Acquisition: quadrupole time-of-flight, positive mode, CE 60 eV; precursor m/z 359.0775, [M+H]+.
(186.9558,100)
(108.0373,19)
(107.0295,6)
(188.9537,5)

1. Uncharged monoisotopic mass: 358.0692
2. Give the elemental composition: C15H20BrFN2O2
3. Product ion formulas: 186.9558 C7H5BrF+, 108.0373 C7H5F+, 107.0295 C7H4F+
4. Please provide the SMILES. CNC(=O)C1(COC)CCCN1Cc1c(F)cccc1Br
5. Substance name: 1-[(2-bromo-6-fluorophenyl)methyl]-2-(methoxymethyl)-N-methylpyrrolidine-2-carboxamide
